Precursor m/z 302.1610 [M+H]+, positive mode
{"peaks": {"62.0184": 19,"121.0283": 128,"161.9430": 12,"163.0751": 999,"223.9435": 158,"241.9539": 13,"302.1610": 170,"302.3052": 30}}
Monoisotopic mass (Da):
301.1539
Suggest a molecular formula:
C15H19N5O2
SMILES:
c1cc(OC(C)C)ccc1C(=O)N1CCC(c2nn[nH]n2)C1
MS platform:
Orbitrap ID-X
Which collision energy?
NCE 15%
